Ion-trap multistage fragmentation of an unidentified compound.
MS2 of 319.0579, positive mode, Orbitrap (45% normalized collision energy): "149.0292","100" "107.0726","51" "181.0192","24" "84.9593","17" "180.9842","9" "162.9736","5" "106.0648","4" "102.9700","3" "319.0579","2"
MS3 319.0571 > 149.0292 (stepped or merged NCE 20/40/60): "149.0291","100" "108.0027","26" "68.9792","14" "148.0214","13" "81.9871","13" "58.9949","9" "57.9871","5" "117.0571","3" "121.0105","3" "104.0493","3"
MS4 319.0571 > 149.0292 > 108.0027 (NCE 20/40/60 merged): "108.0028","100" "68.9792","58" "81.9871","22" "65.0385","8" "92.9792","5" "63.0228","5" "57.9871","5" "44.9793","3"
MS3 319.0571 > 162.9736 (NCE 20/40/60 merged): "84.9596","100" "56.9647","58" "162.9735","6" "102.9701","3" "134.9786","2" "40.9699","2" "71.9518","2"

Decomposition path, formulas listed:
C15H15N2O2S2+ -(C7H8NO2S)-> C8H7NS+ -(C2H3N)-> C6H4S+
{"adduct": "[M+H]+", "formula": "C15H14N2O2S2", "smiles": "Cc1nc2ccc(S(=O)(=O)Nc3ccccc3C)cc2s1", "name": "2-Methyl-N-(2-methylphenyl)-1,3-benzothiazole-6-sulfonamide"}
